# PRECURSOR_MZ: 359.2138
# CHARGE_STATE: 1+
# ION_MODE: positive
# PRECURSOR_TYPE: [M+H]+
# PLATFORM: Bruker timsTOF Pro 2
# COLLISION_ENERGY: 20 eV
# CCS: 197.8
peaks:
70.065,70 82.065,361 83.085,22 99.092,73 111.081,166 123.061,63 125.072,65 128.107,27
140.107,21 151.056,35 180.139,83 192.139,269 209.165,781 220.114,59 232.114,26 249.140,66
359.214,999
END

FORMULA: C21H27FN2O2
SMILES: C1(C(=O)N2CC3C(C2)C3NC(=O)CCc2ccccc2F)CC1CCC
